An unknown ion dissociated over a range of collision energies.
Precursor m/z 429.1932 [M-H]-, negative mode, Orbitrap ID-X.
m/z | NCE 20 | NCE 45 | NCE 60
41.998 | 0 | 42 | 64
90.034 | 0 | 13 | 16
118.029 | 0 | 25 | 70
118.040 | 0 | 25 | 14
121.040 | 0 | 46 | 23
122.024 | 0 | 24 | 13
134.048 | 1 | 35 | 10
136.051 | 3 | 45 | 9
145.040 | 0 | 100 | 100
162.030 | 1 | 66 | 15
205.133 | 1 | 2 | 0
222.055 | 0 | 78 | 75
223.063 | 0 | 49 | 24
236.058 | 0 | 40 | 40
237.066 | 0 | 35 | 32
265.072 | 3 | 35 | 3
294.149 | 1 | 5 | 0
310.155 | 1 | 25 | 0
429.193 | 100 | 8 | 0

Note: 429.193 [C25H25N4O3-] is the top peak at low CE, replaced by 145.040 [C8H5N2O-] once the energy is high.
Question: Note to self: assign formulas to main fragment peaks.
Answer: 310.155 C18H20N3O2-, 265.072 C14H9N4O2-, 237.066 C14H9N2O2-, 236.058 C14H8N2O2-, 222.055 C14H8NO2-, 162.030 C7H4N3O2-, 145.040 C8H5N2O-, 136.051 C6H6N3O-
Question: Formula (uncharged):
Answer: C25H26N4O3
Question: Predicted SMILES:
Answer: CCCCCOc1ccc(C2Nc3ccccc3C(=O)N2NC(=O)c2ccncc2)cc1
Question: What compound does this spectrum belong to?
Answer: N-(4-oxo-2-[4-(pentyloxy)phenyl]-1,4-dihydro-3(2H)-quinazolinyl)isonicotinamide
